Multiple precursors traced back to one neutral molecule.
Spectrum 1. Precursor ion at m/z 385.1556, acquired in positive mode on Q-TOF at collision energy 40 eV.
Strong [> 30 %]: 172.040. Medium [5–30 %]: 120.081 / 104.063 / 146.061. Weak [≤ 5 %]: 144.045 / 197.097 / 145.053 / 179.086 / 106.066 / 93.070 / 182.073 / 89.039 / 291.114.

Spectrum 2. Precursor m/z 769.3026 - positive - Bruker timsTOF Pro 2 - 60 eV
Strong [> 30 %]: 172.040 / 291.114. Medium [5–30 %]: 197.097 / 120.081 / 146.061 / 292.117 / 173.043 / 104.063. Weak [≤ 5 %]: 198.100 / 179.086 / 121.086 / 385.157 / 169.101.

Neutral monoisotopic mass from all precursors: 384.1483 from 385.1556 as [M+H]+, 384.1477 from 769.3026 as [2M+H]+.
{"formula": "C24H20N2O3", "fragments": "from the [2M+H]+ precursor, 291.114 C18H15N2O2+, 197.097 C14H13O+, 172.040 C10H6NO2+, 146.061 C9H8NO+, 120.081 C8H10N+", "smiles": "O=C(NCc1ccc(COc2ccccc2)cc1)c1c[nH]c(=O)c2ccccc12"}
